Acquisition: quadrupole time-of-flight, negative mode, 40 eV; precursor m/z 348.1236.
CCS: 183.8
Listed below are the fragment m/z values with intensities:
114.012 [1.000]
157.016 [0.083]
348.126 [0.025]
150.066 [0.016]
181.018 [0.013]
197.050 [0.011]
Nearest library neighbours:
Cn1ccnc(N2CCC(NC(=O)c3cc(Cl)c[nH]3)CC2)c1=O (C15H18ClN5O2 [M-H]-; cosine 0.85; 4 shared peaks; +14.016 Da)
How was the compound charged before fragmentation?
[M-H]-
What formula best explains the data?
C16H20ClN5O2
Interpreted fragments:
114.012 C5H5ClN-
Write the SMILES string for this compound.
CN1C(=O)CCC(NC(=O)c2cc(Cl)cn2C)C1c1cncn1C
